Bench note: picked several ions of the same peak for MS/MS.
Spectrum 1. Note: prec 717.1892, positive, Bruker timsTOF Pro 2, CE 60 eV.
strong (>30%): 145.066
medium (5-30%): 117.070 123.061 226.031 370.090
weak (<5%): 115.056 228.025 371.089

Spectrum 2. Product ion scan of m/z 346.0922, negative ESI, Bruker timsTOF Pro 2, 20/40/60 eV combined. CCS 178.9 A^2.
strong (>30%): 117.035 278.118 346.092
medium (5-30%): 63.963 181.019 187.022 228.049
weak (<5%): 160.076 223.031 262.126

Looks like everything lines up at 347.1000 from 717.1892 as [2M+Na]+, 347.0995 from 346.0922 as [M-H]- neutral.
{"formula": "C18H18FNO3S", "fragments": "from the [M-H]- precursor, 117.035 C8H5O-; 63.963 O2S-", "smiles": "Cc1ccc(CS(=O)(=O)NC(C)c2cc3ccccc3o2)c(F)c1"}
